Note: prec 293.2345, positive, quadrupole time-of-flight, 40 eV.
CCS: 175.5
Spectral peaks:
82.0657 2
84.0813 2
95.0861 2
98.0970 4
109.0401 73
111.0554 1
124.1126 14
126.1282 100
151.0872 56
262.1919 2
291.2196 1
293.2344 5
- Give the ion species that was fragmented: [M+H]+
- If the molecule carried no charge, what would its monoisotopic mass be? 292.2263
- From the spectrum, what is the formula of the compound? C16H28N4O
- Degrees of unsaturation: 5
- Substructures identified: amide; tertiary amine; piperidine; pyrazole
- Resolved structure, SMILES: Cc1cc(C(=O)NCC2(C)CCN(C)CC2)nn1C(C)C
